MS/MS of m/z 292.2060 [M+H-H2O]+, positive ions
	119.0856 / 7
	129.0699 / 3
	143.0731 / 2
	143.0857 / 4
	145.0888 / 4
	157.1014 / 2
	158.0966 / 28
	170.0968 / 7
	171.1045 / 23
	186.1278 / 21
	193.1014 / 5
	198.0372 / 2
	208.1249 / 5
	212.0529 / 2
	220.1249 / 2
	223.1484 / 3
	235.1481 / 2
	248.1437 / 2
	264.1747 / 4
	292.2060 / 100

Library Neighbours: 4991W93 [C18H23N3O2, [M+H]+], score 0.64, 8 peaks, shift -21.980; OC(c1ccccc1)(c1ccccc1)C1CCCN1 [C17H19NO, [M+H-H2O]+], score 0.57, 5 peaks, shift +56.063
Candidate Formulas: C21H27NO (+0.1 ppm), C13H29ClFN5 (-0.9 ppm), C11H25F2N7O (+1.4 ppm), C13H31N3O3S (+2.2 ppm), C18H28FNO2 (-3.6 ppm); 6 CHNOPSFCl formulas within 5 ppm
Formula: C21H27NO
Fragments: 208.1249 C16H16+, 193.1014 C15H13+, 186.1278 C13H16N+, 171.1045 C12H13N+, 170.0968 C12H12N+, 158.0966 C11H12N+, 145.0888 C10H11N+, 119.0856 C9H11+
Groups: alcohol; secondary amine; benzene ring; pyrrolidine
Smiles: Cc1cc(C)cc(C(O)(c2cc(C)cc(C)c2)C2CCCN2)c1
Instrument: Orbitrap ID-X
Collision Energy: NCE 20/45/60 merged
